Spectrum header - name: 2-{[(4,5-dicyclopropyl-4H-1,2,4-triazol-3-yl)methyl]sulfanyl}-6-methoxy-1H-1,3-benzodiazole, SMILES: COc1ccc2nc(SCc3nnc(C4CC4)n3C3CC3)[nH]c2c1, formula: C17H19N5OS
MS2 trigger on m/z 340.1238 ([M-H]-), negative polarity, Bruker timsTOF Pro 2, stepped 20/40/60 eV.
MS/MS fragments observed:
<pre>
119.025 | 6.9
162.997 | 100.0
178.021 | 40.5
325.099 | 3.1
340.123 | 72.3
</pre>
CCS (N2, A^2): 184.5
